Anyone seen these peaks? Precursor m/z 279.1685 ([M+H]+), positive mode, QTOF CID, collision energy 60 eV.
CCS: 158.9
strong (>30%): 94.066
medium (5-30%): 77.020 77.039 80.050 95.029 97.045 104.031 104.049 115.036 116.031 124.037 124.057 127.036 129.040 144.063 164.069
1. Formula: C13H21F3N2O
2. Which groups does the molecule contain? amide, secondary amine, piperidine, pyrrolidine, trifluoromethyl
3. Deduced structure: CCC(C)(C)C(=O)NCC12CNCC1(C(F)(F)F)C2
